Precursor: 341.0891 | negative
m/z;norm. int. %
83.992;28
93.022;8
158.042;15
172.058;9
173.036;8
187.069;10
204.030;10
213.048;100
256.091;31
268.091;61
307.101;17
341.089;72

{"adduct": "[M-H]-", "candidate_formulas": "C16H14N4O5 (-0.1 ppm), C12H19FO10 (+0.4 ppm), C14H16F2N4O2S (+0.5 ppm), C11H18Cl2F2N6 (+7.5 ppm); 88 CHNOPSFCl formulas within 10 ppm", "formula": "C14H16F2N4O2S", "precursor_ion": "C14H15F2N4O2S-", "fragments": "256.091 C11H12F2N3O2-, 213.048 C9H7F2N2O2-, 83.992 C3H2NS-", "smiles": "CC(NC(=O)NCc1ccnc(OCC(F)F)c1)c1nccs1", "instrument": "Bruker timsTOF Pro 2", "collision_energy": "20/40/60 eV combined", "ccs": "178.6"}
